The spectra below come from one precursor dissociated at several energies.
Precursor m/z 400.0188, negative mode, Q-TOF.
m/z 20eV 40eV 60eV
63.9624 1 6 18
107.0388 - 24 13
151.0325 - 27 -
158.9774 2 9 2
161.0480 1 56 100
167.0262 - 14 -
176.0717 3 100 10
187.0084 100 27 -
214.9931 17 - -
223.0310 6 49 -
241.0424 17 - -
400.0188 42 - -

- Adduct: [M-H]-
- What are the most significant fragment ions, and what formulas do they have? 214.9931 C9H8ClO2S-, 176.0717 C10H10NO2-, 161.0480 C9H7NO2-, 107.0388 C6H5NO-, 63.9624 O2S-
- So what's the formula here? C17H17Cl2NO4S
- What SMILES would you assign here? O=C(Nc1ccccc1OC)C(C)S(=O)(=O)Cc1ccc(Cl)cc1Cl
- What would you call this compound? 2-[(2,4-dichlorophenyl)methanesulfonyl]-N-(2-methoxyphenyl)propanamide
